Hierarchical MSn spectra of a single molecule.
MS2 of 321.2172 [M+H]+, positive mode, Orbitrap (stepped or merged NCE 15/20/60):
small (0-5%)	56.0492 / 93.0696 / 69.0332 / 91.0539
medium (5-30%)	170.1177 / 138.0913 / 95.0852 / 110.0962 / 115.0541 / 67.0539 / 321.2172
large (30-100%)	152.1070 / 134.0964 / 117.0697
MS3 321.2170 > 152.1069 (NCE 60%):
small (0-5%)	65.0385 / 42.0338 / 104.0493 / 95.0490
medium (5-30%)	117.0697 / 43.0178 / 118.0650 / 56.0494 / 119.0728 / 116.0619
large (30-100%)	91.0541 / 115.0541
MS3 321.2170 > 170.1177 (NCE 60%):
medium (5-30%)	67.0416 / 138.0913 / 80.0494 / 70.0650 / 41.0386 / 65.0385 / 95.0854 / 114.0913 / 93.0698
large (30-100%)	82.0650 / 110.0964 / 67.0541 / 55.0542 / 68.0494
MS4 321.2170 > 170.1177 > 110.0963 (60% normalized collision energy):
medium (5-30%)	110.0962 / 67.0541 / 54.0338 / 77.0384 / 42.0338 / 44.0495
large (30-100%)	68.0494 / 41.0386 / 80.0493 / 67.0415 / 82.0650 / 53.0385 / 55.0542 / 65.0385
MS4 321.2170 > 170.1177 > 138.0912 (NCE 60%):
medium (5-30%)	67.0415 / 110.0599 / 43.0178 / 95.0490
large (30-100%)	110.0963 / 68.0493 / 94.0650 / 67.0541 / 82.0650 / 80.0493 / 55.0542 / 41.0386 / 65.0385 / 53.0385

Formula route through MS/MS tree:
C18H29N2O3+ -(C9H15NO2)-> C9H14NO+
C18H29N2O3+ -(C9H13NO)-> C9H16NO2+ -(C2H4O2)-> C7H12N+
C18H29N2O3+ -(C9H13NO)-> C9H16NO2+ -(CH4O)-> C8H12NO+
FORMULA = C18H28N2O3
SMILES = COC(C1CCCN1)C(C)C(=O)NC(C)C(O)c1ccccc1
NAME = Dap-NE
